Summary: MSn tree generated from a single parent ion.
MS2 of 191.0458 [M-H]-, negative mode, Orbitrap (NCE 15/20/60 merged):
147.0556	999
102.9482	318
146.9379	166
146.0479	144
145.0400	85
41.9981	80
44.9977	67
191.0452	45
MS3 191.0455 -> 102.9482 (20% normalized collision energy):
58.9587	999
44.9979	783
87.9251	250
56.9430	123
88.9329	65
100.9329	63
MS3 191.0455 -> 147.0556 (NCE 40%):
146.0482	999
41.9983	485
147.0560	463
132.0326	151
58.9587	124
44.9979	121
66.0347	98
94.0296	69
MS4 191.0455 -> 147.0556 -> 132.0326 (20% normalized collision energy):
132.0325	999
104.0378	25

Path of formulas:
C9H7N2O3- -(CO2)-> C8H7N2O- -(CH3)-> C7H4N2O-
formula: C9H8N2O3
smiles: O=C(O)Cc1ccc2[nH]c(=O)[nH]c2c1
